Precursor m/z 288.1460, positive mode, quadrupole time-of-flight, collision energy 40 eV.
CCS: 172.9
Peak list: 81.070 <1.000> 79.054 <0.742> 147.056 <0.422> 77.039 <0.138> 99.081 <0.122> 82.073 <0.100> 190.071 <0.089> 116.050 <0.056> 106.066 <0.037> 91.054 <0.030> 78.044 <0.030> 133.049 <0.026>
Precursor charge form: [M+H]+. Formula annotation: C14H17N5O2. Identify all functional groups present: amide, benzene ring. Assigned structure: NC(=O)c1ccc(-c2nnn(CC3CCCCO3)n2)cc1.
